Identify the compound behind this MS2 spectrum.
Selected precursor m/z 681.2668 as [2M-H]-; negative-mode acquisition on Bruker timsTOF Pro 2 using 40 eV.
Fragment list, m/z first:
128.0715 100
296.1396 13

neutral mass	341.1376
precursor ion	C36H37N6O8-
fragments	296.1396 C17H18N3O2-; 128.0715 C6H10NO2-
formula	C18H19N3O4
rdbe	11
groups	carboxylic acid, urea, benzene ring, pyridine, piperidine
smiles	O=C(Nc1ccnc(Oc2ccccc2)c1)N1CCC(C(=O)O)CC1
